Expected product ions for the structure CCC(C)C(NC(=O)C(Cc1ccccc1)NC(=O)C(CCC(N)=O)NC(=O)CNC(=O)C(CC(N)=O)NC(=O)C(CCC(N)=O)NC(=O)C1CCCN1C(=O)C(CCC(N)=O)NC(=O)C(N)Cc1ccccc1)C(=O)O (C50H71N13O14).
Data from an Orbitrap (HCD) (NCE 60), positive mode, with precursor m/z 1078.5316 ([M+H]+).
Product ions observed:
S (30-100%): 70.0649 84.0442 120.0806. M (5-30%): 83.0602 101.0708 103.0542 115.0864 172.0714 186.0913.
